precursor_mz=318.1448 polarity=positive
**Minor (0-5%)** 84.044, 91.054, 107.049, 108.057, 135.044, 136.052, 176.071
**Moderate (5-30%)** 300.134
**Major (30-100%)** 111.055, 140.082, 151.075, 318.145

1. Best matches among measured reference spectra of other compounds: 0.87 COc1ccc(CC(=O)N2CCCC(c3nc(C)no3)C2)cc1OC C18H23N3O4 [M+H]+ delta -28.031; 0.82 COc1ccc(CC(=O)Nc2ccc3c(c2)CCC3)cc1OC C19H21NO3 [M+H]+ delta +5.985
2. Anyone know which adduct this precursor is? [M+H]+
3. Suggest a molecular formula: C16H19N3O4
4. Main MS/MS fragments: 300.134 C16H18N3O3+; 151.075 C9H11O2+; 140.082 C6H10N3O+; 111.055 C5H7N2O+; 107.049 C7H7O+
5. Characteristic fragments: 107.049 = hydroxybenzyl
6. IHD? 9
7. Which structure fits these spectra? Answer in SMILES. COc1ccc(CC(=O)NCc2nc(=O)cc(C)[nH]2)cc1OC
8. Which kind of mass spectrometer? Orbitrap ID-X
9. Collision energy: NCE 20/30/60 merged
